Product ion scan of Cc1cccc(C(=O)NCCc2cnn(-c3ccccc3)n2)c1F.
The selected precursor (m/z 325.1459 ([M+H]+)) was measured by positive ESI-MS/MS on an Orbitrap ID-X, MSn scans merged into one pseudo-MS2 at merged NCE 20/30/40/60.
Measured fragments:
mz,intensity
57.013,36
59.029,26
63.023,23
83.029,256
89.039,21
109.045,254
137.040,999
145.076,22
172.087,176
325.146,101
